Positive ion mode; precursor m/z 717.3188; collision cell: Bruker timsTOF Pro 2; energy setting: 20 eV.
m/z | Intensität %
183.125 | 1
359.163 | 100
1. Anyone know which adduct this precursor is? [2M+H]+
2. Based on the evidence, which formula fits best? C17H19FN6O2
3. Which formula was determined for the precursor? C34H39F2N12O4+
4. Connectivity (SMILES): COC1CC(c2nncn2C)N(C(=O)NCc2ccc(C#N)c(F)c2)C1
